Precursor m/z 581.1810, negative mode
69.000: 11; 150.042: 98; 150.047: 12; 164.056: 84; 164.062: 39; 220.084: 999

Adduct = [2M-H]-
Formula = C10H12F3N5O2
Fragments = 220.084 C9H10N5O2-; 150.042 C5H4N5O-
Rdbe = 6
Name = 6-[2-hydroxy-2-(trifluoromethyl)butyl]-3-methyl-3H,6H,7H-[1,2,3]triazolo[4,5-d]pyrimidin-7-one
Smiles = c1(=O)c2nnn(C)c2ncn1CC(O)(CC)C(F)(F)F
Instrument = Bruker timsTOF Pro 2
Collision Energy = 40 eV
Ccs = 207.6
